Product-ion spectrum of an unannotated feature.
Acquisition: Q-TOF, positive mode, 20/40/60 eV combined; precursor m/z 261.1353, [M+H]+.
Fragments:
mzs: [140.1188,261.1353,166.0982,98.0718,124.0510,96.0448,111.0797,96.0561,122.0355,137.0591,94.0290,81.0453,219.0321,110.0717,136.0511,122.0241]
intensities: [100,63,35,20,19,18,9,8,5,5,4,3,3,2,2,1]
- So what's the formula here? C13H16N4O2
- What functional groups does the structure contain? amide; pyridine; pyrazole
- Structure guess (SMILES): CCCc1cc(NC(=O)c2ncccc2O)n(C)n1
- So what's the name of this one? 3-hydroxy-N-(1-methyl-3-propyl-1H-pyrazol-5-yl)pyridine-2-carboxamide
